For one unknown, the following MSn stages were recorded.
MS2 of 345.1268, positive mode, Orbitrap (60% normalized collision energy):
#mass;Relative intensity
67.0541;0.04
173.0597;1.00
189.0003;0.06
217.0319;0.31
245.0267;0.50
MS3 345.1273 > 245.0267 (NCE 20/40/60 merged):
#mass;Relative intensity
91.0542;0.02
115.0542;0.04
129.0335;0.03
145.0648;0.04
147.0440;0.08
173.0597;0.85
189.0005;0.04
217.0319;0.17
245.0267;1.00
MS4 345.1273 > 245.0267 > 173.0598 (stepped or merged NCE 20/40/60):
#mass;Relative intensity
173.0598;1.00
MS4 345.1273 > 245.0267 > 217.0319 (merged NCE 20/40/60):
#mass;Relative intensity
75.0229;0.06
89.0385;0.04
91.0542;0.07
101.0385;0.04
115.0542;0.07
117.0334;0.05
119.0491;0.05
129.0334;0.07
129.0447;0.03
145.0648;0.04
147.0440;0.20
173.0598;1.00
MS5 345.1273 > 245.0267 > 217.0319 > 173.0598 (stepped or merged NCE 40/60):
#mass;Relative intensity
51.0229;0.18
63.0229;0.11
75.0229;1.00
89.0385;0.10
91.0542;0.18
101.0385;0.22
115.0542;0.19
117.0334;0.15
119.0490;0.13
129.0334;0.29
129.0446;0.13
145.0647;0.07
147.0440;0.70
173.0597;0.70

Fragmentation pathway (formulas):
C18H21N2O3S+ -(C5H12N2)-> C13H9O3S+ -(CO)-> C12H9O2S+ -(CS)-> C11H9O2+
ADDUCT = [M+H]+
FORMULA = C18H20N2O3S
SMILES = NC(CNC(=O)c1ccc(-c2ccc3c(c2)OCCO3)s1)C1CC1
